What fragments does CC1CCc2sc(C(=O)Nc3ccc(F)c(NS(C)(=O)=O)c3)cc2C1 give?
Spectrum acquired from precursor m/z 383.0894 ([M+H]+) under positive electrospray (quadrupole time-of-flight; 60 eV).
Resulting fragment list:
# high (over 30%)
179.053 [C10H11OS+]
# mid (5 to 30%)
97.011 [C5H5S+] / 117.070 / 137.006 [C7H5OS+]
# low (up to 5%)
91.055 / 109.011 [C6H5S+] / 115.055 / 151.058 [C9H11S+]
CCS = 192.9
